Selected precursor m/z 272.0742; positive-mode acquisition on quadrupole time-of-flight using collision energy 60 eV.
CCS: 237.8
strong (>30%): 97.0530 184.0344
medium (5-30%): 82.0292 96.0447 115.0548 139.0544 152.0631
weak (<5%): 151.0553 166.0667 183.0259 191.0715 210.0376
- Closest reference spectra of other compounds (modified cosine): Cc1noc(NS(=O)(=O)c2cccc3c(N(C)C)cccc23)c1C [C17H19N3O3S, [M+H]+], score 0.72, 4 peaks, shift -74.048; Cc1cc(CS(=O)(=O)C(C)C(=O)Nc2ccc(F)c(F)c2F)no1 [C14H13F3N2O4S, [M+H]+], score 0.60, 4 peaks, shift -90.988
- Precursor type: [M+H]+
- MolecularFormula: C15H13NO2S
- Functional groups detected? benzene ring
- Tentative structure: Cc1cnc(CS(=O)c2ccc3ccccc3c2)o1
